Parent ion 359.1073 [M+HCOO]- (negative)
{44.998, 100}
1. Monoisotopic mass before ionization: 314.1089
2. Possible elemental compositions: C15H12F2N6 (-0.2 ppm), C17H18N2O2S (+0.6 ppm), C9H22N4O4S2 (+2.7 ppm), C14H19FN2O3S (-3.0 ppm), C8H19ClN6O5 (-4.6 ppm); 25 CHNOPSFCl formulas within 5 ppm
3. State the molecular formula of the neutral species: C17H18N2O2S
4. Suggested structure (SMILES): CC(Cc1cc2ccccc2o1)NC(=O)NCc1cccs1
5. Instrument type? Orbitrap ID-X
6. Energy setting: NCE 60
